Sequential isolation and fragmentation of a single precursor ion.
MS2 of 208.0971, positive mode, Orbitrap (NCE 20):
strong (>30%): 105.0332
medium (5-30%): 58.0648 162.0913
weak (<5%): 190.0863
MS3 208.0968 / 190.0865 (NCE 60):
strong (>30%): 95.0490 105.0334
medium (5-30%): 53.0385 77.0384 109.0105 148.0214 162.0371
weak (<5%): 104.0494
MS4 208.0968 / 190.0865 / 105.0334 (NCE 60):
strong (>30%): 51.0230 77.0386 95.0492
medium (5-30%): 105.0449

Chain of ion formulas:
C11H14NO3+, minus H2O gives C11H12NO2+, minus C4H7NO gives C7H5O+
Question: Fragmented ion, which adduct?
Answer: [M+H]+
Question: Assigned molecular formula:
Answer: C11H13NO3
Question: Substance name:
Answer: N-benzoyl-2-methylalanine
Question: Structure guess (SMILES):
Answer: CC(C)(NC(=O)c1ccccc1)C(=O)O
